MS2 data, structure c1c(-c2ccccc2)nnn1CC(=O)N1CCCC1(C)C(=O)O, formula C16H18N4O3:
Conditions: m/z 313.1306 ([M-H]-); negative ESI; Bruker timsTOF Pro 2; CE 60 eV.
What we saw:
82.0673:4[C5H8N-] 89.0401:9 101.0397:14 114.0350:3 115.0427:30 116.0506:7 117.0463:37 128.0717:100[C6H10NO2-] 144.0571:26[C8H6N3-] 157.0535:8
Ion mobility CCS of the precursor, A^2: 178.5
